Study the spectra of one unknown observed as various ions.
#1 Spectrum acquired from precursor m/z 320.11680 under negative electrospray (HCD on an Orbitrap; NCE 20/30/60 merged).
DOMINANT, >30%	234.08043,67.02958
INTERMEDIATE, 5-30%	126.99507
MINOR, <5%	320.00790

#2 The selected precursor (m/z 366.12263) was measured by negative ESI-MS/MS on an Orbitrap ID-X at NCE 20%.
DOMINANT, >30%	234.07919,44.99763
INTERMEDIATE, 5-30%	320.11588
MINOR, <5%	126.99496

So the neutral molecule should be 321.1241 from 320.11680 as [M-H]-, 321.1244 from 366.12263 as [M+HCOO]-.
1. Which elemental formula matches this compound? C16H20ClN3O2
2. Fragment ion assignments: from the [M-H]- precursor, 126.99507 C6H4ClO-, 67.02958 C3H3N2-
3. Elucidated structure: CC(C)(Oc1ccc(Cl)cc1)C(=O)NCCCn1ccnc1
4. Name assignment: 2-(4-chlorophenoxy)-N-[3-(1H-imidazol-1-yl)propyl]-2-methylpropanamide
